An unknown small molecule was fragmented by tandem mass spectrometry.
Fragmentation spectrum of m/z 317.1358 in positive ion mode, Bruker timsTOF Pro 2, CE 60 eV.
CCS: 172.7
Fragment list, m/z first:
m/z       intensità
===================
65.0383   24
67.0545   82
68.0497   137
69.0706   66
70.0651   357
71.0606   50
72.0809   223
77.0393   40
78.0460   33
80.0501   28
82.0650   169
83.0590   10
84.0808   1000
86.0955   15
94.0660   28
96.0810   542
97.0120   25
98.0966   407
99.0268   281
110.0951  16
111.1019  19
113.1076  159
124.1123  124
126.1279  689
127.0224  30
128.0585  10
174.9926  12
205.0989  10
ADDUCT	[M+H]+
NEUTRAL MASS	316.1279
FORMULA	C14H24N2O2S2
RDBE	4
GROUPS	tertiary amine, sulfonamide, piperidine, thiophene
SMILES	CCCN1CCC(NS(=O)(=O)c2ccc(CC)s2)CC1
